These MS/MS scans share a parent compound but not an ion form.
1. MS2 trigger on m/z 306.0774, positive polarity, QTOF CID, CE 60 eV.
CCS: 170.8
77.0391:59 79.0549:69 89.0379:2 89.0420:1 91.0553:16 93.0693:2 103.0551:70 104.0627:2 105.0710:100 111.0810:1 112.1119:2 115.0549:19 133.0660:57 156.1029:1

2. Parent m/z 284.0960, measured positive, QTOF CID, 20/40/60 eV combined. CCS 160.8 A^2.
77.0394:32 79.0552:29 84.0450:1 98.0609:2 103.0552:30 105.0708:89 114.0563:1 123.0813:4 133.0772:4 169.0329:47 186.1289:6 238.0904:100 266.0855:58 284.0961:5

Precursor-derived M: 283.0882 from 306.0774 as [M+Na]+, 283.0887 from 284.0960 as [M+H]+.
FORMULA: C13H17NO4S
FRAGMENTS: from the [M+H]+ precursor, 266.0855 C13H16NO3S+, 238.0904 C12H16NO2S+, 169.0329 C8H9O2S+, 105.0708 C8H9+, 77.0394 C6H5+
SMILES: CCc1cccc(S(=O)(=O)N2CCC(C(=O)O)C2)c1
